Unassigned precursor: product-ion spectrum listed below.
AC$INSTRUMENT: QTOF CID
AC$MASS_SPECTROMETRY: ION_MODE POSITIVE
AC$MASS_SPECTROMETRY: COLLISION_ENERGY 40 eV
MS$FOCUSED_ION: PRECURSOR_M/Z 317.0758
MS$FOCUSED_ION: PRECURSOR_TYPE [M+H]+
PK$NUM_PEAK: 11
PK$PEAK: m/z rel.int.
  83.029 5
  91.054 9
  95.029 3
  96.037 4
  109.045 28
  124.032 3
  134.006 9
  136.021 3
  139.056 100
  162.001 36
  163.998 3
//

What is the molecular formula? C16H13FN2O2S
Report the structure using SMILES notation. COc1cc(F)cc(CNC(=O)c2ccc3ncsc3c2)c1
